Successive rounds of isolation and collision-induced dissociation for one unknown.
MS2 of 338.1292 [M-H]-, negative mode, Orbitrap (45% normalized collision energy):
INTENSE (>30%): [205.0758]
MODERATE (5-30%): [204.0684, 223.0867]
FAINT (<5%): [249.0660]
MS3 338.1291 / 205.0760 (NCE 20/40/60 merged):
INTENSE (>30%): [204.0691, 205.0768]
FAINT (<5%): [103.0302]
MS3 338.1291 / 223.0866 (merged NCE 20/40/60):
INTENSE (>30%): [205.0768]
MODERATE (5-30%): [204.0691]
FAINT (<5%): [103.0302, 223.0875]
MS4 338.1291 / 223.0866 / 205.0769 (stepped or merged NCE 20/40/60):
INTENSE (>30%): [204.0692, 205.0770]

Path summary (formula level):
C22H16N3O-, minus C8H7NO gives C14H9N2-
- Anyone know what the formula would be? C22H17N3O
- Structure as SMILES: Cc1cccc(NC(=O)c2cc(-c3ccncc3)nc3ccccc23)c1
